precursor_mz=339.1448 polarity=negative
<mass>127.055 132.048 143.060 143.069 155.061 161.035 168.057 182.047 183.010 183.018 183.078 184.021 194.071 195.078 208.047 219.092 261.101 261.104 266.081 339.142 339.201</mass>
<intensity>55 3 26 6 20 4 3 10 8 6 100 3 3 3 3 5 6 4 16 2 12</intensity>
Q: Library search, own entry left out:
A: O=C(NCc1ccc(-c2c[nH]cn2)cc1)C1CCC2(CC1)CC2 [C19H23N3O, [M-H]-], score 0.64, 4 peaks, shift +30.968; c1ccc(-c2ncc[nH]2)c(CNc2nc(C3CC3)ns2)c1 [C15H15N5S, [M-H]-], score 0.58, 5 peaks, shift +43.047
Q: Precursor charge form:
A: [M-H]-
Q: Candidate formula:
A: C18H20N4O3
Q: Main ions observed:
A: 261.101 C12H13N4O3-, 183.078 C8H11N2O3-, 182.047 C11H6N2O-, 155.061 C10H7N2-
Q: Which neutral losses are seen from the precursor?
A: C6H6 (benzene) to 261.101
Q: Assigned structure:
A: COCC1(C(N)=O)CCCN1C(=O)c1cnnc(-c2ccccc2)c1
Q: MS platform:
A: Bruker timsTOF Pro 2
Q: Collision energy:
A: 40 eV
Q: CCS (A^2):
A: 178.7
